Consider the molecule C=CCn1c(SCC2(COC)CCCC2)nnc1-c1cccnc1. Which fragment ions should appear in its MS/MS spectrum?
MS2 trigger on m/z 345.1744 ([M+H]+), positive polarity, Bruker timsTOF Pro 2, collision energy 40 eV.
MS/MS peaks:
m/z 67.0551   0.078 [C5H7+]; 93.0706   0.062 [C7H9+]; 95.0862   0.648 [C7H11+]; 105.0452   0.024; 164.0531   0.033; 178.0312   0.116; 179.0388   0.119 [C7H7N4S+]; 219.0703   1.000 [C10H11N4S+]
